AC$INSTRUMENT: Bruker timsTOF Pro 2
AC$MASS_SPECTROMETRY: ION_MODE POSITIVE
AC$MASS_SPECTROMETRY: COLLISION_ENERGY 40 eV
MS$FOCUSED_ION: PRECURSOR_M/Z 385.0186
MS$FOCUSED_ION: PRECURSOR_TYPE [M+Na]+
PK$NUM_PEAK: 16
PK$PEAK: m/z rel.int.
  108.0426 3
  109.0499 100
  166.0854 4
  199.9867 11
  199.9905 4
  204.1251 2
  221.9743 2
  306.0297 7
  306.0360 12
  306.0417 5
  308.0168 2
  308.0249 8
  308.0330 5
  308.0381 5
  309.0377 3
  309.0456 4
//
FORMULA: C13H19BrN2O3S
SMILES: Cc1cc(N(CC(=O)NC(C)C)S(C)(=O)=O)ccc1Br
